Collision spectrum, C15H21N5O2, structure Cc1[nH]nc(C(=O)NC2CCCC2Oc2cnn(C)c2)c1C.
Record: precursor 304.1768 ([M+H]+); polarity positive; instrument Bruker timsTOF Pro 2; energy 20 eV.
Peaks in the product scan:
**strong [over 30%]** 123.0560 206.1296 304.1769
**medium [5 to 30%]** 84.0811 189.1028 165.1031 140.0824 182.1294
**weak [up to 5%]** 286.1666
